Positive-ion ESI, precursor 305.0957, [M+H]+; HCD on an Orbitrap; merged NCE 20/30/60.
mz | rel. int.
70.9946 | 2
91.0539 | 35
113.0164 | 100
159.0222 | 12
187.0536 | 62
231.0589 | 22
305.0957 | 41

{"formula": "C15H16N2O3S", "smiles": "CCOC(=O)Cc1csc(NC(=O)Cc2ccccc2)n1"}
